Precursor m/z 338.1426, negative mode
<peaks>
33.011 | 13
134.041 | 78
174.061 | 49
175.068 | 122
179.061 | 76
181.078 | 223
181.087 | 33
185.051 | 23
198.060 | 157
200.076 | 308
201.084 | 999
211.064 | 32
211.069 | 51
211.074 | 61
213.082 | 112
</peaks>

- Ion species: [M-H]-
- Neutral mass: 339.1495
- Possible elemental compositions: C12H23ClF5N3 (-0.6 ppm), C18H18FN5O (+1.0 ppm), C10H22FN7O3S (+2.9 ppm); 42 CHNOPSFCl formulas within 10 ppm
- What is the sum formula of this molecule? C18H18FN5O
- What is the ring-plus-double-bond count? 12
- What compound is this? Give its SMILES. c1ccc(-c2c[nH]c(C3CCCN3C(=O)c3cn(C)cn3)n2)c(F)c1
- Which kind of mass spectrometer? Bruker timsTOF Pro 2
- Which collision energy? 60 eV
- CCS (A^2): 180.6
